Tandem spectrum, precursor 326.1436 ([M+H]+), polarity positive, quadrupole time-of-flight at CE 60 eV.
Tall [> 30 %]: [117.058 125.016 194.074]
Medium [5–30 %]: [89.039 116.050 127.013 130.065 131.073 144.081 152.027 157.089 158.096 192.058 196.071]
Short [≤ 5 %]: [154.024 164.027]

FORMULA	C16H21ClFN3O
SMILES	FC1CC(C(N)=O)N(Cc2c(Cl)cccc2N2CCCC2)C1
